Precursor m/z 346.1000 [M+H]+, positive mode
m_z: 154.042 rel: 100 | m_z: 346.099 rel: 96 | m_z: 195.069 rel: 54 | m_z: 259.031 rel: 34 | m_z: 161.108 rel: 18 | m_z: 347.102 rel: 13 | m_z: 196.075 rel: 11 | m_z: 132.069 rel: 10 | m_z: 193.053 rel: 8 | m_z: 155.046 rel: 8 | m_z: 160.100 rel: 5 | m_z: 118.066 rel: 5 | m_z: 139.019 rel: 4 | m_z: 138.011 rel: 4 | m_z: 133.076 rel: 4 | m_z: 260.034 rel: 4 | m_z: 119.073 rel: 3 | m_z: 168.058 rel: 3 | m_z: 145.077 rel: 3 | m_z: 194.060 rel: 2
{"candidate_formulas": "C17H13F2N3O3 (+0.7 ppm), C20H15N3OS (-2.5 ppm), C11H23NO7S2 (+3.3 ppm), C14H20ClN3O3S (+3.9 ppm), C23H11N3O (+7.3 ppm); 88 CHNOPSFCl formulas within 10 ppm", "formula": "C14H20ClN3O3S", "fragments": "259.031 C10H12ClN2O2S+, 195.069 C10H12ClN2+, 193.053 C10H10ClN2+, 161.108 C10H13N2+, 160.100 C10H12N2+, 154.042 C8H9ClN+, 132.069 C8H8N2+, 118.066 C8H8N+", "smiles": "O=S(=O)(N1CCOCC1)N1CCN(c2ccccc2Cl)CC1", "instrument": "Bruker timsTOF Pro 2", "collision_energy": "20/40/60 eV combined"}
